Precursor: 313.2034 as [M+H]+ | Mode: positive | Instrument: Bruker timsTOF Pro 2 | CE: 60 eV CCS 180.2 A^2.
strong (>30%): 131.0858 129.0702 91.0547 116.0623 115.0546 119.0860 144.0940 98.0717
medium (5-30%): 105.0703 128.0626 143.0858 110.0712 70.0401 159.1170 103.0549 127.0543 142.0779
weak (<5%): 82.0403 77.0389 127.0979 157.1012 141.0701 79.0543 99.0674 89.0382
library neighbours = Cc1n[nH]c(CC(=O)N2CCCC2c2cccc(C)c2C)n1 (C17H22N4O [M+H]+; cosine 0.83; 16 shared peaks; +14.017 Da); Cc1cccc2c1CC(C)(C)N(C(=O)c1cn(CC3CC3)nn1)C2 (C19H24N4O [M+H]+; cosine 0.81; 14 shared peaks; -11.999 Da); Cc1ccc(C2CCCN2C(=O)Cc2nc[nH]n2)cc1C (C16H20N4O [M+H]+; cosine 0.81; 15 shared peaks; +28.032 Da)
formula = C18H24N4O
fragments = 144.0940 C11H12+, 131.0858 C10H11+, 129.0702 C10H9+, 119.0860 C9H11+, 116.0623 C9H8+, 115.0546 C9H7+, 98.0717 C4H8N3+, 91.0547 C7H7+
groups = amide; benzene ring
smiles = CCn1cnnc1CNC(=O)C1(c2cc(C)cc(C)c2)CCC1
